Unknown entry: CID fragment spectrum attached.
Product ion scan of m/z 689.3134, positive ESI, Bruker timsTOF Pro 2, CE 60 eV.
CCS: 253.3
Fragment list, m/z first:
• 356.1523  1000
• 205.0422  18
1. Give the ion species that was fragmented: [2M+Na]+
2. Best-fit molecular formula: C16H23N5OS
3. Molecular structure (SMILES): Cc1csc(C(C)CNC(=O)N2CCC(c3cnn(C)c3)C2)n1
4. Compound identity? N-[2-(4-methyl-1,3-thiazol-2-yl)propyl]-3-(1-methyl-1H-pyrazol-4-yl)pyrrolidine-1-carboxamide
